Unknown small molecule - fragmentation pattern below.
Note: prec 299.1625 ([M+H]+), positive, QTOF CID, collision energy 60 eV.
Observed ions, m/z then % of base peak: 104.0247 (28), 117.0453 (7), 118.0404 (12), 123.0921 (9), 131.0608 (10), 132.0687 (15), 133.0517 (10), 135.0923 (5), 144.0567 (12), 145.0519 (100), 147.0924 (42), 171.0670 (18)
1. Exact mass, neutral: 298.1542
2. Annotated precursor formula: C15H19N6O+
3. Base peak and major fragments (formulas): 171.0670 C9H7N4+; 147.0924 C9H11N2+; 145.0519 C7H5N4+; 144.0567 C8H6N3+; 133.0517 C6H5N4+; 132.0687 C8H8N2+; 118.0404 C6H4N3+; 104.0247 C5H2N3+
4. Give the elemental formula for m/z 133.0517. C6H5N4+
5. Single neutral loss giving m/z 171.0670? C6H12N2O
6. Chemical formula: C15H18N6O
7. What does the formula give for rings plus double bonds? 10
8. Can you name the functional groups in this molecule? methoxy, aniline nitrogen, nitrile, pyrrolidine, imidazole, pyrimidine
9. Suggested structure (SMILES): COC1CC(c2nc(C)c(C)[nH]2)N(c2nccc(C#N)n2)C1
